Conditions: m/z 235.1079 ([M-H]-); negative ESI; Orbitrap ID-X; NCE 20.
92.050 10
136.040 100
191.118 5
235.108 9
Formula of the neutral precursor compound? C12H16N2O3. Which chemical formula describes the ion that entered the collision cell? C12H15N2O3-. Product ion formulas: 191.118 C11H15N2O-; 136.040 C7H6NO2-; 92.050 C6H6N-. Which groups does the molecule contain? carboxylic acid; urea; benzene ring. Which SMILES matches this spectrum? CC(C)(C)NC(=O)Nc1cccc(C(=O)O)c1.
